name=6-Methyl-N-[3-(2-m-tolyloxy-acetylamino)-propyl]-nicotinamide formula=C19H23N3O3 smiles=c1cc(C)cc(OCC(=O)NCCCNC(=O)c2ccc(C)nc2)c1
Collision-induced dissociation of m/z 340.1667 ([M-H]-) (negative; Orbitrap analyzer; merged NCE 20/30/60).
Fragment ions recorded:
41.998:18 92.050:23 106.066:10 107.050:45 132.082:20 136.040:15 150.056:5 164.071:6 282.161:100 340.167:25
